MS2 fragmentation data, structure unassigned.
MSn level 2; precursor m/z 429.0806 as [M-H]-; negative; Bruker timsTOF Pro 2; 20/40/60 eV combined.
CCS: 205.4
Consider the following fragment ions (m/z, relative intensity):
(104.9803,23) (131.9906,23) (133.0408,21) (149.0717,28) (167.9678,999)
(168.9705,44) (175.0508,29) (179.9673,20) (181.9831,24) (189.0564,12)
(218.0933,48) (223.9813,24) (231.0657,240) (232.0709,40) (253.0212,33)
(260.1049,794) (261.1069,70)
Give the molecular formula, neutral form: C20H19ClN4O3S
Structural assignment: CCN(CC(=O)Nc1ccc(NC(C)=O)cc1)C(=O)c1cc2c(Cl)cncc2s1
